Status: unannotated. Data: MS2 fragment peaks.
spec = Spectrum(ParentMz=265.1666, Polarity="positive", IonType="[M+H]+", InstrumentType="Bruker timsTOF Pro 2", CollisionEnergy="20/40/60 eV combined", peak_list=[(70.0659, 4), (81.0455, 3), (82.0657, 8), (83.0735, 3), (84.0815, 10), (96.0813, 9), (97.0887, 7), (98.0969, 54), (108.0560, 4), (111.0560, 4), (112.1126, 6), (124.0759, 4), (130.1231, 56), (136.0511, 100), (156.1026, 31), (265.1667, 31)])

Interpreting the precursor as [M+H]+ gives M = 265.1666 - 1.0073, i.e. 264.1593 Da.
At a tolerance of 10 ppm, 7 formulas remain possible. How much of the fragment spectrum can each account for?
C10H21FN4O3 -1.7 ppm, 58%
C13H20N4O2 +2.6 ppm, 96%
C11H25N2O3P -3.6 ppm, 58%
C12H25ClN2O2 -4.3 ppm, 42%
Fragment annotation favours C13H20N4O2, with a +2.6 ppm error and RDBE of 6.
Interpretation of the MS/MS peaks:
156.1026 C8H14NO2+, loss of C5H7N3
136.0511 C6H6N3O+, loss of C7H15NO
130.1231 C7H16NO+, loss of C6H5N3O
98.0969 C6H12N+, loss of C7H9N3O2
96.0813 C6H10N+, loss of C7H11N3O2
84.0815 C5H10N+, loss of C8H11N3O2; tetrahydropyridinium (piperidine type)
82.0657 C5H8N+, loss of C8H13N3O2
Likely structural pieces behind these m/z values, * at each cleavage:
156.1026 *C(=O)N1CCCC(C)(OC)C1
136.0511 *C(=O)Nc1ccnnc1C
130.1231 *N1CCCC(C)(OC)C1
98.0969 *N1CCCC(*)(C)C1
Hit: 3-methoxy-3-methyl-N-(3-methylpyridazin-4-yl)piperidine-1-carboxamide, C13H20N4O2, COC1(C)CCCN(C(=O)Nc2ccnnc2C)C1
